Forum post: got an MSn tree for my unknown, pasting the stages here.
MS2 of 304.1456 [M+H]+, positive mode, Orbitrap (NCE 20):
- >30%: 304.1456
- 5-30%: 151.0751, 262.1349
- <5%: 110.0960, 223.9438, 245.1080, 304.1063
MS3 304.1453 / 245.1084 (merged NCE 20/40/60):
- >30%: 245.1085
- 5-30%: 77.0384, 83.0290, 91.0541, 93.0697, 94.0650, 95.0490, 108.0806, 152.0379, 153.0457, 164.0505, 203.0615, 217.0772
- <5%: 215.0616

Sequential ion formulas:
C16H19FN3O2+, minus C2H5NO gives C14H14FN2O+
Q: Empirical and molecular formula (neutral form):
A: C16H18FN3O2
Q: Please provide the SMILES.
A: CC(=O)N1CC2CC(C)N(c3nc4ccc(F)cc4o3)C2C1
